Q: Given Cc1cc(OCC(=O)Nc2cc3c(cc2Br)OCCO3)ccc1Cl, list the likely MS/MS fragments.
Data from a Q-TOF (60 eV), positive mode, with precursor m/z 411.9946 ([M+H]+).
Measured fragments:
89.039	0.11
91.056	0.06
92.049	0.06
108.045	0.15
125.009	0.05
125.015	0.26
127.028	0.06
135.032	0.19
136.041	0.18
137.059	0.16
137.063	0.05
150.057	0.12
155.027	0.05
164.071	1.00
192.064	0.16
Ion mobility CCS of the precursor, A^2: 189.5
